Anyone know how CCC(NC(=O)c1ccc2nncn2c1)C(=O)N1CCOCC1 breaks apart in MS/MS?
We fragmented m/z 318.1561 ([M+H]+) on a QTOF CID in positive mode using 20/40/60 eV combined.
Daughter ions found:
- Strong, above 30% of base peak: 203.094
- Medium, 5-30%: 118.041 119.048 174.054 231.088 318.157
- Weak, below 5%: 143.061 146.060 161.071 175.098 176.084 185.083
CCS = 185.5
